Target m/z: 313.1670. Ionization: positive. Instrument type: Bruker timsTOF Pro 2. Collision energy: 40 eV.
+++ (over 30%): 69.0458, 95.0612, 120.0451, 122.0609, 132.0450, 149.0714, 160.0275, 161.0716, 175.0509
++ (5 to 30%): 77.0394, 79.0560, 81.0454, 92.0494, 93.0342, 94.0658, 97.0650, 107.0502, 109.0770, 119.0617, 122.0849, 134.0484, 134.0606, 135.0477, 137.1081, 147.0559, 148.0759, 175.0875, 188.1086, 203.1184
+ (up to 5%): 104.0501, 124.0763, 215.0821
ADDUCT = [M+H]+
NEUTRAL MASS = 312.1586
FORMULA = C17H20N4O2
PRECURSOR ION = C17H21N4O2+
FRAGMENTS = 175.0509 C9H7N2O2+; 120.0451 C7H6NO+; 95.0612 C5H7N2+
SMILES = COc1ccccc1-c1noc(C(CC(C)C)n2ccnc2)n1
